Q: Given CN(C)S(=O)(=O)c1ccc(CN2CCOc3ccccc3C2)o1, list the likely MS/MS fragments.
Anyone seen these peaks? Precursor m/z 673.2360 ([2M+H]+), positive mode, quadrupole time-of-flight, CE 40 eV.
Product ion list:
124.0756 100% <C7H10NO+>
148.0739 4% <C9H10NO+>
188.0352 8%
188.0384 19% <C7H10NO3S+>
218.1182 8%
228.1027 90% <C14H14NO2+>
